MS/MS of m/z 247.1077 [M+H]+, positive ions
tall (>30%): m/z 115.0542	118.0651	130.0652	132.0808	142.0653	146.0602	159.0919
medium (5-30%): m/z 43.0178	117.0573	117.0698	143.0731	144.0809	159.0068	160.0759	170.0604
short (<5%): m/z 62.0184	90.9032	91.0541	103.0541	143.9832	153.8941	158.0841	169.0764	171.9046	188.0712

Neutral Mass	246.1004
Candidate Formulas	C13H14N2O3 (-0.1 ppm), C5H16ClFN6O2 (-1.2 ppm), C9H18F3O2P (+3.1 ppm), C8H17F3N2OS (-3.8 ppm); 9 CHNOPSFCl formulas within 5 ppm
Formula	C13H14N2O3
Class	Amino acids, peptides, and analogues
Smiles	CC(=O)NC(Cc1c[nH]c2ccccc12)C(=O)O
Name	N-Acetyl-L-tryptophan
Instrument	Orbitrap ID-X
Collision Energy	NCE 60
